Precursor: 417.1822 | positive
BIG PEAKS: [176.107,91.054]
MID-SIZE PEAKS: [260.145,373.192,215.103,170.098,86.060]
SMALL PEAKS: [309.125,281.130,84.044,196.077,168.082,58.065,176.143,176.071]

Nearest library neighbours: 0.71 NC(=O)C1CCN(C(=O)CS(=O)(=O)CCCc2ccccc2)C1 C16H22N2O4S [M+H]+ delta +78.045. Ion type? [M+H]+. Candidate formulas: C22H25FN2O5 (+0.4 ppm), C16H31Cl2FN4O3 (-1.9 ppm), C25H24N2O4 (+3.2 ppm), C20H30FO6P (-3.6 ppm), C23H26F2N2OS (+3.7 ppm); 68 CHNOPSFCl formulas within 5 ppm. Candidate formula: C22H25FN2O5. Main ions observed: 373.192 C21H26FN2O3+, 309.125 C15H18FN2O4+, 281.130 C14H18FN2O3+, 215.103 C9H15N2O4+, 176.107 C11H14NO+, 170.098 C9H13FNO+, 91.054 C7H7+, 86.060 C4H8NO+. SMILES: CN(CCOc1ccccc1F)C(=O)C1CC(O)CN1C(=O)OCc1ccccc1. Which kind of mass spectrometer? Orbitrap ID-X. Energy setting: NCE 20%.
